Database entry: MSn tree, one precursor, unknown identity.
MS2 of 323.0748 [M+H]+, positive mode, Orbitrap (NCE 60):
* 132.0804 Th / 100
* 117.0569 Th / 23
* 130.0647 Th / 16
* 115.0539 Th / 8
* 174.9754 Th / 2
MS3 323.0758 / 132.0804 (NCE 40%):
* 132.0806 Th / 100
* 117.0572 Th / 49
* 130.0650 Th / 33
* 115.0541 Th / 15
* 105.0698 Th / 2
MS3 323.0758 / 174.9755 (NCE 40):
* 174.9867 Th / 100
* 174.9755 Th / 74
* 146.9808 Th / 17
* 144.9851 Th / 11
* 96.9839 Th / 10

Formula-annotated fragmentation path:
C16H14ClF2N2O+, minus C7H4ClF2NO gives C9H10N+
C16H14ClF2N2O+, minus C9H12N2 gives C7H2ClF2O+
formula	C16H13ClF2N2O
smiles	O=C(NC1CCc2ncccc2C1)c1cc(F)c(Cl)cc1F
